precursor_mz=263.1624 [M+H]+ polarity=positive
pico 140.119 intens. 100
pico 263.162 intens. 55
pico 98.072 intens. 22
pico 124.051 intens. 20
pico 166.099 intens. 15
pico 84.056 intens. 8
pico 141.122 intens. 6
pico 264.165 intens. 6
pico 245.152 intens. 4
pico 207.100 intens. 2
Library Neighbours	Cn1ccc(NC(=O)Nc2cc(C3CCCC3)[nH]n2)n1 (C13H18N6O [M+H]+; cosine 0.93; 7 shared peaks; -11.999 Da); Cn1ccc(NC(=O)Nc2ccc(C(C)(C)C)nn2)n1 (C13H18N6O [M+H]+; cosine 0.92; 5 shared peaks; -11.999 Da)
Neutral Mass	262.1542
Candidate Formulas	C12H18N6O (+3.5 ppm), C11H23ClN4O (-3.5 ppm), C17H20F2 (+6.9 ppm); 12 CHNOPSFCl formulas within 10 ppm
Formula	C12H18N6O
Smiles	Cc1cn[nH]c1NC(=O)Nc1cnn(CC(C)C)c1
Instrument	Bruker timsTOF Pro 2
Collision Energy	20 eV
